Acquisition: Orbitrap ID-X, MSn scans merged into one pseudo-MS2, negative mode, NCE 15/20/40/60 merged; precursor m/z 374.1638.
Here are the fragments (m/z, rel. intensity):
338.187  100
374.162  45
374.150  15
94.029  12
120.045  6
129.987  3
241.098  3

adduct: [M+Cl]-
formula: C20H25N3O2
name: N-(4-ETHYLPHENYL)-6-OXO-1-[2-(PYRROLIDIN-1-YL)ETHYL]-1,6-DIHYDROPYRIDINE-3-CARBOXAMIDE
smiles: CCc1ccc(NC(=O)c2ccc(=O)n(CCN3CCCC3)c2)cc1
